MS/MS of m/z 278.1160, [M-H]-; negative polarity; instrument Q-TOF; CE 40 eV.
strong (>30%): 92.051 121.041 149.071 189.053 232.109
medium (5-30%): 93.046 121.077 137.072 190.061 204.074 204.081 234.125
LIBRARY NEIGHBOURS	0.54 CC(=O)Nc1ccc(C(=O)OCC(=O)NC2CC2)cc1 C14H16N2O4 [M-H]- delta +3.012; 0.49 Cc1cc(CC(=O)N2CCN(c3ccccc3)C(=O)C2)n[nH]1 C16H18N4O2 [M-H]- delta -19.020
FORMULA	C13H17N3O4
FRAGMENTS	232.109 C12H14N3O2-; 204.081 C10H10N3O2-; 190.061 C9H8N3O2-; 137.072 C7H9N2O-; 121.041 C6H5N2O-
GROUPS	carboxylic acid, amide, pyrrolidine
SMILES	CCCn1nc(C(=O)N2CCCC2C(=O)O)ccc1=O
NAME	1-(6-oxo-1-propyl-1,6-dihydropyridazine-3-carbonyl)pyrrolidine-2-carboxylic acid
